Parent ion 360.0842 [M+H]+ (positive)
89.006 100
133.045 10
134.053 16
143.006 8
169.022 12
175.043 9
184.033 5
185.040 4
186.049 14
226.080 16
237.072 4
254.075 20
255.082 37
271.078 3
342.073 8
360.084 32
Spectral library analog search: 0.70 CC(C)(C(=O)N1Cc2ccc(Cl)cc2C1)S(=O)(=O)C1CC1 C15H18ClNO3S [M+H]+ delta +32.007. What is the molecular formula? C16H19ClFNO3S. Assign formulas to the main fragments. 254.075 C13H14ClFNO+; 226.080 C12H14ClFN+; 89.006 C3H5OS+. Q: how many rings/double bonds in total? 7. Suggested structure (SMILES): CC(C)(C(=O)NC1CC1c1c(F)cccc1Cl)S(=O)(=O)C1CC1. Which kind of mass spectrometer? Bruker timsTOF Pro 2. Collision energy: stepped 20/40/60 eV. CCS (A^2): 177.5.
